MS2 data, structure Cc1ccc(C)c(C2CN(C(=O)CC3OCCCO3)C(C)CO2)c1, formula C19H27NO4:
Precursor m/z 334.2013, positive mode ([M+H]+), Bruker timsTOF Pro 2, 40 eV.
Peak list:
[84.044,100] [C4H6NO+] [232.133,71] [C14H18NO2+] [87.044,67] [C4H7O2+] [131.086,67] [C10H11+] [174.092,59] [C11H12NO+] [149.096,58] [C10H13O+] [206.155,51] [C13H20NO+] [119.086,30] [C9H11+]
CCS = 176.9
